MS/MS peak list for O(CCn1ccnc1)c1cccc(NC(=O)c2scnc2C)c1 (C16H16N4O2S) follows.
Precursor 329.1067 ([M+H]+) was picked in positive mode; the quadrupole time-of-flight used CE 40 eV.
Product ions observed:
329.1061 / 3 | 311.0965 / 6 | 230.0923 / 8 | 204.1140 / 3 | 162.0552 / 4 | 136.0759 / 2 | 134.0605 / 3 | 126.0012 / 100 | 100.0219 / 7 | 98.0059 / 10 | 96.0683 / 17 | 95.0605 / 7 | 70.9946 / 3 | 69.0446 / 5 | 68.0369 / 21
Collision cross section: 173.2
